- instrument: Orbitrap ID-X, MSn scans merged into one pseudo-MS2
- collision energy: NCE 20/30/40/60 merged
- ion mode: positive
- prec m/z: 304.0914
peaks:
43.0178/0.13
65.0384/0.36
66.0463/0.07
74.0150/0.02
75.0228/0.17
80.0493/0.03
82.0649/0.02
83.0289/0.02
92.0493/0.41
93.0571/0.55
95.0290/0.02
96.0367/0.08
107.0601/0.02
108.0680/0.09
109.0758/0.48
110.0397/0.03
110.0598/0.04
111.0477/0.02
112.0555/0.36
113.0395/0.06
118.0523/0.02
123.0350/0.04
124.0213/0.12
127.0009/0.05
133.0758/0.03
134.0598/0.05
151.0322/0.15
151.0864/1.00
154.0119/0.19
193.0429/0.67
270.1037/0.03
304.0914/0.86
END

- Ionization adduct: [M+H]+
- Give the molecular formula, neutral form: C15H14FN3OS
- Fragment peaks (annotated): 193.0429 C9H9N2OS+, 151.0864 C8H11N2O+, 109.0758 C6H9N2+, 93.0571 C6H7N+, 92.0493 C6H6N+
- Write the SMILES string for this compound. CC(=O)Nc1ccc(NC(=S)Nc2ccc(F)cc2)cc1
